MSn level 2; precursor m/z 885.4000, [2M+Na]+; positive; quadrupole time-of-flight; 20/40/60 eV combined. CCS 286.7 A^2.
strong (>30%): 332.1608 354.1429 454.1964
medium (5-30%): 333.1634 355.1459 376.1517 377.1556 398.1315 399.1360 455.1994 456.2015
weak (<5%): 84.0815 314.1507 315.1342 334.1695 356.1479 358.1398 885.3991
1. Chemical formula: C22H29N3O6
2. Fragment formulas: 398.1315 C18H21N3NaO6+, 354.1429 C17H21N3NaO4+, 332.1608 C17H22N3O4+
3. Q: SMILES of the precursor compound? c1(OC)ccc(OC)cc1-c1cc(C(=O)NC2CCCN(C(=O)OC(C)(C)C)C2)no1
